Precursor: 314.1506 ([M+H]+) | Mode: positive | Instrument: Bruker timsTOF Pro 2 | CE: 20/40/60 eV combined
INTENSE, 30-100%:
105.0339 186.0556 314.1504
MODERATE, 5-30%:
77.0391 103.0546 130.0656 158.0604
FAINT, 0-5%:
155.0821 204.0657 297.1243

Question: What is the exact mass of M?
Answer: 313.1426
Question: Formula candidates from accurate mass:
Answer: C8H21FN7O3P (+1.8 ppm), C17H19N3O3 (+2.2 ppm), C11H21F2N3O5 (-5.1 ppm); 35 CHNOPSFCl formulas within 10 ppm
Question: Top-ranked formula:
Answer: C17H19N3O3
Question: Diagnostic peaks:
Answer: 77.0391 = phenyl
Question: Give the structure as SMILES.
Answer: Cc1nc(C(=O)N2CC(C)C(C(N)=O)C2)c(-c2ccccc2)o1
